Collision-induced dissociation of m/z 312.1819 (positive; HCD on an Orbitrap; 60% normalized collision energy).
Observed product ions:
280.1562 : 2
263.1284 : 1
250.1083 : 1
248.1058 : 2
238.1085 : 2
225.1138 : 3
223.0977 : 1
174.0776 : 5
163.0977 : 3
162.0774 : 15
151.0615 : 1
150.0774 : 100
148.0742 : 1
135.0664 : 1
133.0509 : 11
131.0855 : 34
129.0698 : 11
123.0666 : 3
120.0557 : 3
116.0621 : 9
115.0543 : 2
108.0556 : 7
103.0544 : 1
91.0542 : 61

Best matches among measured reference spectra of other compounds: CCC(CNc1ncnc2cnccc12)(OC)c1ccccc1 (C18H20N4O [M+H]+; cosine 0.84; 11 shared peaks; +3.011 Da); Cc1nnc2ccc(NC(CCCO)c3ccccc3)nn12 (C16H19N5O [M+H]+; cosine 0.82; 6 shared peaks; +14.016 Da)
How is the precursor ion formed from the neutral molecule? [M+H]+
Neutral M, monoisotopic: 311.1746
Top-ranked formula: C17H21N5O
Product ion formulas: 150.0774 C6H8N5+, 131.0855 C10H11+, 91.0542 C7H7+
Tentative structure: CCC(CNc1ncnc2c1ncn2C)(OC)c1ccccc1
